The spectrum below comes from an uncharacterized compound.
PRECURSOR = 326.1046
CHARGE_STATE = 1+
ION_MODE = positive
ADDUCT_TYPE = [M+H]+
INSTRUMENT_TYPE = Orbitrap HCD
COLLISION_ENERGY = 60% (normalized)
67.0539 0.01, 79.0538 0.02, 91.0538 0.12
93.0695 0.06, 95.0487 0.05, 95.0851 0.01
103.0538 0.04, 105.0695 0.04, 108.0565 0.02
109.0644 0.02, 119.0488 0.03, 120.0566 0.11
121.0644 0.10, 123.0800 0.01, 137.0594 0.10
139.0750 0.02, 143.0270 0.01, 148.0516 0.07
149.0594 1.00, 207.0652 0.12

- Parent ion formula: C15H20NO5S+
- What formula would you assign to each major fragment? 207.0652 C11H11O4+; 149.0594 C9H9O2+; 91.0538 C7H7+
- Deduce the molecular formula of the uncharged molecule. C15H19NO5S
- How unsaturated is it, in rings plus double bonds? 7
- Moieties: carboxylic acid; amide; benzene ring
- Predicted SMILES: Cc1cc(C(=O)N2CC[S+]([O-])CC2)cc(C)c1OCC(=O)O
